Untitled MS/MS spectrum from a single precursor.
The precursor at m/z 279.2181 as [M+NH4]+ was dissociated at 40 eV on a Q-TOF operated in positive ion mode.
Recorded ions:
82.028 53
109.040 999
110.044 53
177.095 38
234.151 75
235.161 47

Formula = C15H23N3O
Smiles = Cc1[nH]ccc1C(=O)N1CCC(NCC2CC2)CC1
